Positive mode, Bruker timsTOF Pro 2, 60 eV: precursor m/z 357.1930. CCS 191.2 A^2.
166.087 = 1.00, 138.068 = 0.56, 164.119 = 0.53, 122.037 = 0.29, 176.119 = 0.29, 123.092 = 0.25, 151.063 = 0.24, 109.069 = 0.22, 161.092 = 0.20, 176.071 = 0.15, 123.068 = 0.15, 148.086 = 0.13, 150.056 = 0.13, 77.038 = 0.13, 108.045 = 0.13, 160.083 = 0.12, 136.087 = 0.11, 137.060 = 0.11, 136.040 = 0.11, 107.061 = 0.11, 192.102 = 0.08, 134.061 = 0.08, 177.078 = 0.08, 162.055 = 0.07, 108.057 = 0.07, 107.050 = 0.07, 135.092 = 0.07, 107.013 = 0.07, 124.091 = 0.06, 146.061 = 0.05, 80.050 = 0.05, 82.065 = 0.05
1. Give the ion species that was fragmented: [M+H]+
2. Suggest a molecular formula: C19H24N4O3
3. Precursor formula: C19H25N4O3+
4. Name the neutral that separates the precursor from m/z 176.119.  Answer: C9H11NO3
5. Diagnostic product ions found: 77.038 = phenyl
6. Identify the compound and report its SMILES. COc1cc(OC)cc(N2CCC(N(C)c3nc(C)cc(C)n3)C2=O)c1
7. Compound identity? 1-(3,5-dimethoxyphenyl)-3-[(4,6-dimethylpyrimidin-2-yl)(methyl)amino]pyrrolidin-2-one
